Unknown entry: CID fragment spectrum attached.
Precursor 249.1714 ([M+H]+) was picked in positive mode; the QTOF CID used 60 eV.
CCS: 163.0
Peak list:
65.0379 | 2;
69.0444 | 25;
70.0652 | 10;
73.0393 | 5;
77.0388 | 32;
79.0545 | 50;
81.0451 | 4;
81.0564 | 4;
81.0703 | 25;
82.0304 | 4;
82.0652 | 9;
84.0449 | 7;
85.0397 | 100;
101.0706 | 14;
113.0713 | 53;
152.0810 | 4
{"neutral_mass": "248.1637", "precursor_ion": "C13H21N4O+", "formula": "C13H20N4O", "smiles": "O=C(NCCCn1ccnc1)N1CCC12CCC2", "name": "N-[3-(1H-imidazol-1-yl)propyl]-1-azaspiro[3.3]heptane-1-carboxamide"}
